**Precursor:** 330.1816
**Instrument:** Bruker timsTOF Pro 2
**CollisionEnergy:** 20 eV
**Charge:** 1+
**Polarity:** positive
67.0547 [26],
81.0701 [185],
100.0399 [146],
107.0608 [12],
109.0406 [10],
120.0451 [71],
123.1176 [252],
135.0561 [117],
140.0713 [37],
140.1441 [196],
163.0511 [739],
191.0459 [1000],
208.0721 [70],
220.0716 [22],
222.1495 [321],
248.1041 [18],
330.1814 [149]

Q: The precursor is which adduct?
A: [M+H]+
Q: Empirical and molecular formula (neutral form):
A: C18H23N3O3
Q: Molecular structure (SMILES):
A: o1nc(-c2ccoc2)nc1CCC(=O)NC1CC1C1CCCCC1
Q: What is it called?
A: N-(2-cyclohexylcyclopropyl)-3-[3-(furan-3-yl)-1,2,4-oxadiazol-5-yl]propanamide
